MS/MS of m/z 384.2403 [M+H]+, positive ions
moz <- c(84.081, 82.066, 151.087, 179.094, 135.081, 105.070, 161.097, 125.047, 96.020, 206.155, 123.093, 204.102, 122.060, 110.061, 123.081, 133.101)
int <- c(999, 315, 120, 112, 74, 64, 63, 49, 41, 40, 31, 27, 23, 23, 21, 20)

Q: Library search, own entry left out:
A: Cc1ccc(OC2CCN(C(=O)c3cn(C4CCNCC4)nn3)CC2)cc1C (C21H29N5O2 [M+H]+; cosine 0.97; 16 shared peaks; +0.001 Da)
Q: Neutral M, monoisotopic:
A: 383.2321
Q: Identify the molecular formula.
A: C21H29N5O2
Q: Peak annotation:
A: 179.094 C8H11N4O+, 161.097 C11H13O+, 135.081 C9H11O+, 125.047 C4H5N4O+, 105.070 C8H9+, 96.020 C3H2N3O+, 84.081 C5H10N+, 82.066 C5H8N+
Q: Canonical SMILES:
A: Cc1ccc(C)c(OC2CCN(C(=O)c3cn(C4CCNCC4)nn3)CC2)c1
Q: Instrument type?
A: Bruker timsTOF Pro 2
Q: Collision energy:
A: 40 eV
Q: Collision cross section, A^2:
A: 202.8
